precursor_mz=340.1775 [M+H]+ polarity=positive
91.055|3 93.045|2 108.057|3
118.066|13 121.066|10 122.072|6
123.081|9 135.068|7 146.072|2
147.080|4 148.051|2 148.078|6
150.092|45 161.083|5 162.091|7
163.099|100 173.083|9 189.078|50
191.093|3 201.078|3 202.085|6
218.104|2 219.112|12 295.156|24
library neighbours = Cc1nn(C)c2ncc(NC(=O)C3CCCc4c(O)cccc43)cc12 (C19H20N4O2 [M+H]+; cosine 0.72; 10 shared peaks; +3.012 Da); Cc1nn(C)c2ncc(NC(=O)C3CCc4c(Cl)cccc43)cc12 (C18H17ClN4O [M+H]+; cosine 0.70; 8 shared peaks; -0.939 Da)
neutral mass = 339.1695
candidate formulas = C18H21N5O2 (+2.1 ppm), C16H26N3O3P (-2.8 ppm), C17H26ClN3O2 (-3.3 ppm), C14H27ClFN3O3 (-6.7 ppm), C11H26N5O5P (+9.0 ppm); 33 CHNOPSFCl formulas within 10 ppm
formula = C18H21N5O2
groups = amide; methoxy; primary amine; benzene ring; pyridine; pyrazole
smiles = COc1cccc(CC(N)C(=O)Nc2cnc3c(c2)c(C)nn3C)c1
name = 2-amino-N-{1,3-dimethyl-1H-pyrazolo[3,4-b]pyridin-5-yl}-3-(3-methoxyphenyl)propanamide
instrument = Bruker timsTOF Pro 2
collision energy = 40 eV
ccs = 181.2
